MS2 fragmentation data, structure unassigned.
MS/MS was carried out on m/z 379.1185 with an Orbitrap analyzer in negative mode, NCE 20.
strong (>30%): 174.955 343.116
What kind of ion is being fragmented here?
[M+Cl]-
Formula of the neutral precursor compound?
C17H20N4O4
Translate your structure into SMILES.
Cc1cc(C)n(C(CNC(=O)CN2C(=O)CCC2=O)c2ccco2)n1
